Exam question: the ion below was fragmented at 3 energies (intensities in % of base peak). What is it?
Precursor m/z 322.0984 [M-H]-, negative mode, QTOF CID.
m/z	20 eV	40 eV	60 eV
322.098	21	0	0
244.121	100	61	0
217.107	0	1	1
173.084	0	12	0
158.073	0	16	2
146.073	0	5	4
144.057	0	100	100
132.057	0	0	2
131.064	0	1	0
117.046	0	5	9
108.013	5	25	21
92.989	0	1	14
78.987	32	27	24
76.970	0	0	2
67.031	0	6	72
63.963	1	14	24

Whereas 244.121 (C12H14N5O-) is the most intense fragment under gentle conditions, 144.057 (C8H6N3-) prevails under harsh ones.
FRAGMENTS	244.121 C12H14N5O-, 173.084 C9H9N4-, 158.073 C9H8N3-, 144.057 C8H6N3-, 108.013 C2H6NO2S-, 92.989 CH3NO2S-, 78.987 CH3O2S-, 67.031 C3H3N2-
FORMULA	C13H17N5O3S
SMILES	CN(CC(=O)NCc1ccnc(-n2cccn2)c1)S(C)(=O)=O
NAME	2-(N-methylmethanesulfonamido)-N-{[2-(1H-pyrazol-1-yl)pyridin-4-yl]methyl}acetamide
